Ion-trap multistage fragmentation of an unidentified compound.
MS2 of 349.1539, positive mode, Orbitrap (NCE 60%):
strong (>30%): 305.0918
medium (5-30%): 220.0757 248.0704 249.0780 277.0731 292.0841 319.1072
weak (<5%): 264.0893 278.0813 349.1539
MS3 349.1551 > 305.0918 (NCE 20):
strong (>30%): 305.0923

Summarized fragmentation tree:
C21H21N2O3+ -(C3H8)-> C18H13N2O3+
Adduct: [M+H]+
Formula: C21H20N2O3
Smiles: CCN(CC)c1cc2oc(=O)c(-c3nc4ccccc4o3)cc2cc1C
Name: EMI56
